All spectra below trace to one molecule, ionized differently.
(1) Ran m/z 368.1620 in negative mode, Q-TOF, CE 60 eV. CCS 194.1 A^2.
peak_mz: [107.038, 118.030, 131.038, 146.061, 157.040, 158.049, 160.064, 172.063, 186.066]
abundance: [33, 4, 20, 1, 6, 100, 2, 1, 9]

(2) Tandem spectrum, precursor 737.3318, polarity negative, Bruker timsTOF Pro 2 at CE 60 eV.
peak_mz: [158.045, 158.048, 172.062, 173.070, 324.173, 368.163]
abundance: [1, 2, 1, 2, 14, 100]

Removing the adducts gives 369.1693 from 368.1620 as [M-H]-, 369.1695 from 737.3318 as [2M-H]-.
Q: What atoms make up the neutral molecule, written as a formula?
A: C20H23N3O4
Q: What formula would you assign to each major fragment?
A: from the [2M-H]- precursor, 368.163 C20H22N3O4-, 324.173 C19H22N3O2-
Q: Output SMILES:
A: COc1ccc(-n2ccc(CNC(=O)C34CCC(C(=O)O)(CC3)C4)n2)cc1
Q: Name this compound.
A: 4-({[1-(4-methoxyphenyl)-1H-pyrazol-3-yl]methyl}carbamoyl)bicyclo[2.2.1]heptane-1-carboxylic acid
